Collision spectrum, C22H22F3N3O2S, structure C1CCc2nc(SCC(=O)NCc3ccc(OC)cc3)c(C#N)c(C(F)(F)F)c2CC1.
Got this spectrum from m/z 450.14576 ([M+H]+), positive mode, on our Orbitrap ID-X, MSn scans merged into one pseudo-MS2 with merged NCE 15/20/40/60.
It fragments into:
strong (>30%): 78.04635, 121.06465 [C8H9O+]
medium (5-30%): 51.02293, 77.03852 [C6H5+], 91.05418 [C7H7+], 95.04909 [C6H7O+]
weak (<5%): 52.03075, 65.03852 [C5H5+], 105.04468, 106.04132, 285.06676 [C13H12F3N2S+], 313.06167 [C14H12F3N2OS+]
